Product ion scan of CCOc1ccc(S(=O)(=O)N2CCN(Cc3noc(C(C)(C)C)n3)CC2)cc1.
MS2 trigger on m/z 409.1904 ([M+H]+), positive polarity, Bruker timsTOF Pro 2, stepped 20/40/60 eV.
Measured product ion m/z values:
major (30-100%):
283.1119
moderate (5-30%):
97.0763 109.0287 121.0653 135.0808 185.0271 285.1095 409.1916
minor (0-5%):
77.0388 91.0546 107.0495 137.0601
CCS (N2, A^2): 206.2
